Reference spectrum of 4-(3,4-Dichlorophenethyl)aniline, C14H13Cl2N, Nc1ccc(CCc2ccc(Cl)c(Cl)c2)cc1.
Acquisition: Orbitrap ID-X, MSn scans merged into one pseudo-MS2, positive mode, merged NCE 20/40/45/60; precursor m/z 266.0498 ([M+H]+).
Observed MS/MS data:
79.0541 12 C6H7+
89.0384 27 C7H5+
90.0462 26 C7H6+
106.0650 79 C7H8N+
107.0727 44 C7H9N+
137.0152 12 C8H6Cl+
172.9919 13 C8H7Cl2+
266.0500 100 C14H14Cl2N+
